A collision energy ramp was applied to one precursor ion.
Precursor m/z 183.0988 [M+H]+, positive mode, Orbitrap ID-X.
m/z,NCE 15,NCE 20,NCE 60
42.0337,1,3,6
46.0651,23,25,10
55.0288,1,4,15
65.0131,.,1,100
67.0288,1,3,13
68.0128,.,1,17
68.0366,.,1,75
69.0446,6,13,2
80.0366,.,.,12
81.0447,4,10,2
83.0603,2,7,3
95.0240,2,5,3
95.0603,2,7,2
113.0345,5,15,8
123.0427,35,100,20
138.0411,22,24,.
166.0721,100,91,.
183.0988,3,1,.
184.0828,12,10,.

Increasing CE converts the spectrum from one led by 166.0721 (C6H8N5O+) to one led by 65.0131 (C3HN2+).
1. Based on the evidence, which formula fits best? C6H10N6O
2. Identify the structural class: Carboxylic acids and derivatives / Carboxylic acid derivatives
3. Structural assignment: CN(C)N=Nc1nc[nH]c1C(N)=O
4. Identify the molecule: dacarbazine
